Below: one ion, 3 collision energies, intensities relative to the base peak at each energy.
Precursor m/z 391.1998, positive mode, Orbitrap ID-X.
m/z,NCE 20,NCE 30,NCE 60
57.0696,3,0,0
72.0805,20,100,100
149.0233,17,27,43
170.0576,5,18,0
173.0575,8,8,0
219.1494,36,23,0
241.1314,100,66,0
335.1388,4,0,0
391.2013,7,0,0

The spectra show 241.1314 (C13H18N2NaO+) as the strongest signal at low energy, with 72.0805 (C4H10N+) taking its place at high energy.
Q: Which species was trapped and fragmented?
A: [M+Na]+
Q: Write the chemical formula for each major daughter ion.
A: 241.1314 C13H18N2NaO+; 219.1494 C13H19N2O+; 170.0576 C9H9NNaO+; 72.0805 C4H10N+
Q: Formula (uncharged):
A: C22H28N2O3
Q: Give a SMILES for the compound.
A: COc1cccc(C(=O)NN(C(=O)c2cc(C)cc(C)c2)C(C)(C)C)c1C
Q: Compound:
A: Methoxyfenozide
